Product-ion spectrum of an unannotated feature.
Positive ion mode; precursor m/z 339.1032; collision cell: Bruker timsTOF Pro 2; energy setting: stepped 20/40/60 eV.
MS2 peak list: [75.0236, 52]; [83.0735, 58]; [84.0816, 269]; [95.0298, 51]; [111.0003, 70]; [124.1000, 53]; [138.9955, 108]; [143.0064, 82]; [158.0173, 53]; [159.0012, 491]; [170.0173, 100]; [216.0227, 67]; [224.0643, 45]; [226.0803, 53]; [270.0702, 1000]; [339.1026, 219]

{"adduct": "[M+H]+", "formula": "C15H16ClFN4O2", "smiles": "O=C(O)C(c1c(F)cccc1Cl)N1CCCC(n2ccnn2)C1"}
